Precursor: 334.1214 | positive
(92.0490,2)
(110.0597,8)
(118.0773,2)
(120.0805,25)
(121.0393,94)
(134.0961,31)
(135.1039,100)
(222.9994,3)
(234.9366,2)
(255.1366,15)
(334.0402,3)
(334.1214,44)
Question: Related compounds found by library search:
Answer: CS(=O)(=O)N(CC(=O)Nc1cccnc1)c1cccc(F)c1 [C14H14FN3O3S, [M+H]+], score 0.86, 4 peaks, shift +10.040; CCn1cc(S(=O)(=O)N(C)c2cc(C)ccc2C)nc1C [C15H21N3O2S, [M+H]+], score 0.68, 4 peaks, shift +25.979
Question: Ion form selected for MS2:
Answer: [M+H]+
Question: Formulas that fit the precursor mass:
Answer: C13H23ClF3NOS (+0.1 ppm), C16H19N3O3S (-1.8 ppm), C9H16FN9O2S (+2.9 ppm), C12H22ClF2NO5 (-4.0 ppm), C16H17ClFN5 (-4.6 ppm); 35 CHNOPSFCl formulas within 5 ppm
Question: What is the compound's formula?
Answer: C16H19N3O3S
Question: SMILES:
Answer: Cc1ccc(C)c(N(CC(=O)Nc2cccnc2)S(C)(=O)=O)c1
Question: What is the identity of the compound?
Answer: 2-[2,5-dimethyl(methylsulfonyl)anilino]-N-(3-pyridinyl)acetamide
Question: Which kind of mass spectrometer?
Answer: Orbitrap ID-X
Question: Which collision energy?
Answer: stepped or merged NCE 20/30/60
